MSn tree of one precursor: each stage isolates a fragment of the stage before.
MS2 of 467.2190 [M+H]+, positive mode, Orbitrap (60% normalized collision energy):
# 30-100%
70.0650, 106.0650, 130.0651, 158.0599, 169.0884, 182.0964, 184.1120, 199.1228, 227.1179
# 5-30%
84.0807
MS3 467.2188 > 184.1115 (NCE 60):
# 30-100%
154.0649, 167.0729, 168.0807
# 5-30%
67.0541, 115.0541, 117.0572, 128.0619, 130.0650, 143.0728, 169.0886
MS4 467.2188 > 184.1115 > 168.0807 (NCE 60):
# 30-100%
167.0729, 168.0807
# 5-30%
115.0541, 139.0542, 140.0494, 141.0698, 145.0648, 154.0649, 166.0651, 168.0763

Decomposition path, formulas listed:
C27H27N6O2+ -(C14H13N5O2)-> C13H14N+ -(CH4)-> C12H10N+
{"formula": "C27H26N6O2", "smiles": "O=C(Nc1cccc(Cn2nc3ccccn3c2=O)c1)N1CCCC(c2cc3ccccc3[nH]2)C1"}
